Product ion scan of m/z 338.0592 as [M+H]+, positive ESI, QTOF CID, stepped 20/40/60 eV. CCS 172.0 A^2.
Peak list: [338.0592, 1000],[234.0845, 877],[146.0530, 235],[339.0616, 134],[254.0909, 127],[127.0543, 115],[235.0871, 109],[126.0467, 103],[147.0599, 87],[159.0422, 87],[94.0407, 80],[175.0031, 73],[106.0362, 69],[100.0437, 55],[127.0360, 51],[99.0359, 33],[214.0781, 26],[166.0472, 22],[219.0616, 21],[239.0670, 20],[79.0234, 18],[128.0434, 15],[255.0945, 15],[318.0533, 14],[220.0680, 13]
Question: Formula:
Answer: C12H11F4N3O2S
Question: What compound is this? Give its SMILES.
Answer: Cc1cc(F)c(S(=O)(=O)Nc2cn(C)nc2C(F)F)cc1F
